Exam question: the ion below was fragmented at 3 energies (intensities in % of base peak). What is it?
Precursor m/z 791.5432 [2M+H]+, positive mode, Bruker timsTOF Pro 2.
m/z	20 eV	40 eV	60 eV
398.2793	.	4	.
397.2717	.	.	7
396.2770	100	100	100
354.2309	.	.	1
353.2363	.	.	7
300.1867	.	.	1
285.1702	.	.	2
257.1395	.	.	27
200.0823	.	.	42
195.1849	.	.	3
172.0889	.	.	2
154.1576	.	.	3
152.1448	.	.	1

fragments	396.2770 C23H34N5O+, 257.1395 C14H17N4O+, 200.0823 C11H10N3O+
formula	C23H33N5O
smiles	C1(CN2CCCN(C(=O)c3cccc(Nc4cnn(C)c4)c3)CC2)CCCCC1
name	N-{3-[4-(cyclohexylmethyl)-1,4-diazepane-1-carbonyl]phenyl}-1-methyl-1H-pyrazol-4-amine
